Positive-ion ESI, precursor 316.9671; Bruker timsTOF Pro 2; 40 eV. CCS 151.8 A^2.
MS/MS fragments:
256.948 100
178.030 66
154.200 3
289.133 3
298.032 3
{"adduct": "[M+H-NH3]+", "formula": "C11H13BrClN3O2", "smiles": "COC1CC(C(N)=O)N(c2ncc(Br)cc2Cl)C1"}
